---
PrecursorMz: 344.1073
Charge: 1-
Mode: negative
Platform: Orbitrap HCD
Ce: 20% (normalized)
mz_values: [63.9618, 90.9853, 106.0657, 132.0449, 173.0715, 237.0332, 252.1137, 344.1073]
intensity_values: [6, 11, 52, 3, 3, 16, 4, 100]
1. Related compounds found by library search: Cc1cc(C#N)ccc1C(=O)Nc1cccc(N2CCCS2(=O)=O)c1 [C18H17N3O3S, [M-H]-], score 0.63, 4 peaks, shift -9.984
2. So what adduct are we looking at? [M-H]-
3. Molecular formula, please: C17H19N3O3S
4. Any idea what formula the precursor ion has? C17H18N3O3S-
5. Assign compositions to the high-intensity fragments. 252.1137 C15H14N3O-; 237.0332 C10H9N2O3S-; 106.0657 C7H8N-; 90.9853 C2H3O2S-; 63.9618 O2S-
6. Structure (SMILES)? c1c(NC(=O)Cc2ccc(C)nc2)cccc1N1CCCS1(=O)=O
